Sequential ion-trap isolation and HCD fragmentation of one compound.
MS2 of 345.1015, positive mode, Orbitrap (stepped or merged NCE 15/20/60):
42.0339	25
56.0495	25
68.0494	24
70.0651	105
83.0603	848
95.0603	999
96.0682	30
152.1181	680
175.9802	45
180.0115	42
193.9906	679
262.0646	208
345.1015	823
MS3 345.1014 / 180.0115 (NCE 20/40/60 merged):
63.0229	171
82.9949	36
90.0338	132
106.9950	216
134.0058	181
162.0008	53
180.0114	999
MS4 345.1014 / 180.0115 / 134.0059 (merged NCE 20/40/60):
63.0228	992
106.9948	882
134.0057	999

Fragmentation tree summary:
C16H17N4O3S+, minus C8H11N3O gives C8H6NO2S+, minus CH2O2 gives C7H4NS+
PRECURSOR_TYPE: [M+H]+. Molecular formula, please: C16H16N4O3S. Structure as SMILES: Cn1nccc1CN(C(=O)c1cc2scc(C(=O)O)c2[nH]1)C1CC1.
